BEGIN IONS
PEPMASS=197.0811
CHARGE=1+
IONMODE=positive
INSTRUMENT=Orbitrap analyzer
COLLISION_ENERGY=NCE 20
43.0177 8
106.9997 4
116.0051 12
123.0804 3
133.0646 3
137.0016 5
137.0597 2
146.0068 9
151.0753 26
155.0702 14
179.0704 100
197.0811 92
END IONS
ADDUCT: [M+H]+
FORMULA: C10H12O4
SMILES: COc1cc(O)c(C(C)=O)c(OC)c1
NAME: Xanthoxylin
REPORTED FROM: Croton nepetifolius, Sebastiania schottiana, Zanthoxylum piasezkii, Plagiochila fasciculata and 21 more
